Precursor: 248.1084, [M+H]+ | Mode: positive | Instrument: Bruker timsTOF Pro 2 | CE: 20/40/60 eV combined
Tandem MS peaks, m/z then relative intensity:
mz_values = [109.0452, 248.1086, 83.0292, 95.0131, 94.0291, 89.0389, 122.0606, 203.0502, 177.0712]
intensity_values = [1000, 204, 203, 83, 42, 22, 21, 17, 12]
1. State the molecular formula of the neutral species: C14H14FNO2
2. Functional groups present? amide, benzene ring, furan, aryl fluoride
3. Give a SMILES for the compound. CCN(Cc1cccc(F)c1)C(=O)c1ccoc1
